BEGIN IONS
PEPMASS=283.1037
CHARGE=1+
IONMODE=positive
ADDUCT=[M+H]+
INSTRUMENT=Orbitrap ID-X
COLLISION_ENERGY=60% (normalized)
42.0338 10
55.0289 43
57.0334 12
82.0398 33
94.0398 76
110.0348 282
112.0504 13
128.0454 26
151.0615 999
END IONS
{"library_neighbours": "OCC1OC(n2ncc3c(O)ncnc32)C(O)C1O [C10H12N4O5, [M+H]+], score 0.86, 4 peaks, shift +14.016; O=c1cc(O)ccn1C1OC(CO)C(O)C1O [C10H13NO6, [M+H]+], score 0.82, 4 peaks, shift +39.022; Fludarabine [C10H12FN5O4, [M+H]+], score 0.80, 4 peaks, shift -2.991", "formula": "C11H14N4O5", "precursor_ion": "C11H15N4O5+", "neutral_losses": "C5H8O4 (an anhydropentose) to 151.0615", "smiles": "Cn1cnc2c(ncn2C2OC(CO)C(O)C2O)c1=O", "name": "1-Methylinosine"}
